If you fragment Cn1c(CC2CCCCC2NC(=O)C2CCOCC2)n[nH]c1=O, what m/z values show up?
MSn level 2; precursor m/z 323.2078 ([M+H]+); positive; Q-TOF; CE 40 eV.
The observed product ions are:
{"peaks": [[81.070,11],[85.065,6],[112.051,12],[113.059,3],[114.067,7],[194.129,100],[211.157,8]]}
CCS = 182.6
